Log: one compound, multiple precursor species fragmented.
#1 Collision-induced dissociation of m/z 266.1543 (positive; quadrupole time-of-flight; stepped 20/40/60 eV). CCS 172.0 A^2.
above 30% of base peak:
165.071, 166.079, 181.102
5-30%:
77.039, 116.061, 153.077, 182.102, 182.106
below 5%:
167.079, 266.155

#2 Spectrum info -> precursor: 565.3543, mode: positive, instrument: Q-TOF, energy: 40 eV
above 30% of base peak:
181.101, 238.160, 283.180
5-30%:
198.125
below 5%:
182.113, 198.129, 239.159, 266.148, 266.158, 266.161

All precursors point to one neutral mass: 282.1736 from 266.1543 as [M+H-NH3]+; 282.1735 from 565.3543 as [2M+H]+.
FORMULA: C18H22N2O
FRAGMENTS: from the [2M+H]+ precursor, 283.180 C18H23N2O+; 266.158 C18H20NO+; 238.160 C17H20N+; 198.129 C14H16N+; 181.101 C14H13+
SMILES: Cc1cccc(-c2cccc(CNC(=O)C(C)(C)N)c2)c1
